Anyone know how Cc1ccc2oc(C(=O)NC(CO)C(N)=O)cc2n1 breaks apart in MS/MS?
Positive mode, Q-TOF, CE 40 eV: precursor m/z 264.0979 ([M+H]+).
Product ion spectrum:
strong (>30%): 133.053 134.061 201.067 219.077
medium (5-30%): 104.051 105.058 147.069 160.040 161.048 161.072 162.056 162.079 163.063 173.072 189.067 191.082
